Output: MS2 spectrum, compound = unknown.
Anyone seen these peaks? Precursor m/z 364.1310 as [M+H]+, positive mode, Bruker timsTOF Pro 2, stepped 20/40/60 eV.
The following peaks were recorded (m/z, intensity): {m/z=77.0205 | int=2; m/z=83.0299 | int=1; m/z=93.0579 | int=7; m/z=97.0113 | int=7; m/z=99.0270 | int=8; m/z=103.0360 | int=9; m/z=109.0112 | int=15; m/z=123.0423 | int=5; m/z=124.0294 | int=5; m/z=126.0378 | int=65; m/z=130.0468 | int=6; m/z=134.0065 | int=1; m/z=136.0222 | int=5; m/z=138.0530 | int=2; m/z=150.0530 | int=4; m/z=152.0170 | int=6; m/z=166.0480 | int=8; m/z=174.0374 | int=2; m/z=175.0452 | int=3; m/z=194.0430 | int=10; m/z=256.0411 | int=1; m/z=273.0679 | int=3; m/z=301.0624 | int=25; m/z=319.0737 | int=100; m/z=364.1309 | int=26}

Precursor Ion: C15H21F3N3O2S+
Neutral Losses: C2H7N (dimethylamine or ethylamine) to 319.0737
Formula: C15H20F3N3O2S
Smiles: CN(C)C(CNC(=O)C1CCC(C(F)(F)F)NC1=O)c1ccsc1
Name: N-[2-(dimethylamino)-2-(thiophen-3-yl)ethyl]-2-oxo-6-(trifluoromethyl)piperidine-3-carboxamide
